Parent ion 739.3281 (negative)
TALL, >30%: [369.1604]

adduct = [2M-H]-
neutral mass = 370.1675
formula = C16H26N4O4S
instrument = Bruker timsTOF Pro 2
collision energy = 20 eV
ccs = 267.3
